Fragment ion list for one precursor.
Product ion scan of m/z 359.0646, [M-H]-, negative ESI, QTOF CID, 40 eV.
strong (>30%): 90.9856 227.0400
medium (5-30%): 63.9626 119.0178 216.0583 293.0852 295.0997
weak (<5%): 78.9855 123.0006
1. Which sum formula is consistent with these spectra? C16H16N4O2S2
2. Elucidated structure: O=S1(=O)CCCC1CNc1nc(-c2ccccn2)nc2sccc12
